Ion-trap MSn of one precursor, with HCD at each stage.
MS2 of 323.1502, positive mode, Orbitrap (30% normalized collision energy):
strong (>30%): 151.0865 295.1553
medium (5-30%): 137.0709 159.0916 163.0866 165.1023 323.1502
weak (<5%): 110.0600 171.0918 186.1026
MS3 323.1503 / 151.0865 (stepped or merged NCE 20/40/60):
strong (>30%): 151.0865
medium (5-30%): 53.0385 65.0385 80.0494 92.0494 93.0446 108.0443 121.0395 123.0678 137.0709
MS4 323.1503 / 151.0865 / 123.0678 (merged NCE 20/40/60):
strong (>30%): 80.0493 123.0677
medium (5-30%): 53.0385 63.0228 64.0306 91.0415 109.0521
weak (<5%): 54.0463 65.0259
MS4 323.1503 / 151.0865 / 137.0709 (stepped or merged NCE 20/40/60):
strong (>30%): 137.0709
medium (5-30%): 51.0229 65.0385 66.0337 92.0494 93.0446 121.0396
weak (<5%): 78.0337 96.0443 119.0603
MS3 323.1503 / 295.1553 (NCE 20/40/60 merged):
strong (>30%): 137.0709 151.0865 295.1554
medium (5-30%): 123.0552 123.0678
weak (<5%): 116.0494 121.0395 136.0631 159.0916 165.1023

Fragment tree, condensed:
C18H19N4O2+, minus C10H8N2O gives C8H11N2O+, minus CH2N gives C7H9NO+
C18H19N4O2+, minus C10H8N2O gives C8H11N2O+, minus CH2 gives C7H9N2O+
C18H19N4O2+, minus CO gives C17H19N4O+
State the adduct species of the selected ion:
[M+H]+
Which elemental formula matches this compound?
C18H18N4O2
Identify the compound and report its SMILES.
COc1cc(N2CCN(Cc3cccc(C#N)c3)CC2=O)ccn1
